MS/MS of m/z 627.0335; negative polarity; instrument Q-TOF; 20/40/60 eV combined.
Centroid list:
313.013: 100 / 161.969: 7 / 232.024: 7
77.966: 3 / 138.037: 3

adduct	[2M-H]-
formula	C12H11FN2O3S2
smiles	NS(=O)(=O)c1ccc(CNC(=O)c2ccc(F)cc2)s1
